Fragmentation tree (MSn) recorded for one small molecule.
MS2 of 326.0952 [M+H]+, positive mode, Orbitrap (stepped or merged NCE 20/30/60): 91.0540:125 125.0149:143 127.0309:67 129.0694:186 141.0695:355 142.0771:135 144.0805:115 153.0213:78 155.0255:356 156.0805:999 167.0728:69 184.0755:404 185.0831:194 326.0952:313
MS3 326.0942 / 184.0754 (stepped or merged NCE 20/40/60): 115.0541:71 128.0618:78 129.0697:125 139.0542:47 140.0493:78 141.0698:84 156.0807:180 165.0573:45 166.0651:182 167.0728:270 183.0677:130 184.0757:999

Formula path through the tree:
C19H17ClNO2+, minus C7H7ClO gives C12H10NO+
1. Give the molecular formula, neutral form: C19H16ClNO2
2. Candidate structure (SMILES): Cc1cc(OCC(=O)Nc2cccc3ccccc23)ccc1Cl
